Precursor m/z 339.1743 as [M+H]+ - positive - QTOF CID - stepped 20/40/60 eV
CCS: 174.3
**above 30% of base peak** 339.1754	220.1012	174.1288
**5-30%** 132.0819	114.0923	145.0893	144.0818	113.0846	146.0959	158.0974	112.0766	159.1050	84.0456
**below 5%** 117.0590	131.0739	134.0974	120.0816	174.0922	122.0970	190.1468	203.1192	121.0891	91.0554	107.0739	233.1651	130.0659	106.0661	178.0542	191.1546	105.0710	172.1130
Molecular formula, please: C17H26N2O3S. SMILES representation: C(=O)(CS(=O)(=O)C(C)C)N1Cc2ccccc2N(C)CC1CC.
